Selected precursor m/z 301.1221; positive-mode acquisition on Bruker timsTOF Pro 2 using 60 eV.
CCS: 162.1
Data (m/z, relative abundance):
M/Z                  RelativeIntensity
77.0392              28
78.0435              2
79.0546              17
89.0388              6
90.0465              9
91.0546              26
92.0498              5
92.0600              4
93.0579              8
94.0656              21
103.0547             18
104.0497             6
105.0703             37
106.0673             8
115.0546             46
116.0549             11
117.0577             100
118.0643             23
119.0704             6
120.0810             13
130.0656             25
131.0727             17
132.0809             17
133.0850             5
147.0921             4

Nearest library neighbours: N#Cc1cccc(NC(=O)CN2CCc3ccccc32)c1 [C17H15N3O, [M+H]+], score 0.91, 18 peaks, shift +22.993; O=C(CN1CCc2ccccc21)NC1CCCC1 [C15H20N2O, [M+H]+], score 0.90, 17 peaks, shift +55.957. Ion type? [M+H]+. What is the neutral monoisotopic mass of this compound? 300.1144. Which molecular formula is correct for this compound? C13H20N2O4S. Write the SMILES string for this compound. CCN(C)S(=O)(=O)Nc1ccc(C(C)CC(=O)O)cc1.
